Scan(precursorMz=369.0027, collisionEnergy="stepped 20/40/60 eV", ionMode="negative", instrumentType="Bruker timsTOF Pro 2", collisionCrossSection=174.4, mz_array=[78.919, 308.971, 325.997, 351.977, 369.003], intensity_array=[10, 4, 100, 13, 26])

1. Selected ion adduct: [M-H]-
2. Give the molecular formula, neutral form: C13H15BrN4O2S
3. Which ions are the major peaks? 351.977 C13H11BrN3O2S-; 325.997 C12H13BrN3OS-; 78.919 Br-
4. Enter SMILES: NC(=O)NC1CCN(C(=O)c2cc3cc(Br)sc3[nH]2)CC1
